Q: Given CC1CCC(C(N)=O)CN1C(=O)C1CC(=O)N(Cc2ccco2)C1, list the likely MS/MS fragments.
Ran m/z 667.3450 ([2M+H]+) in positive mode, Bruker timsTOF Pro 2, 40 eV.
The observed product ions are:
high (>30%) | 266.151 [C13H20N3O3+],334.177 [C17H24N3O4+]
mid (5-30%) | 81.035 [C5H5O+],225.124 [C11H17N2O3+],237.124 [C12H17N2O3+]
Collision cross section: 249.5
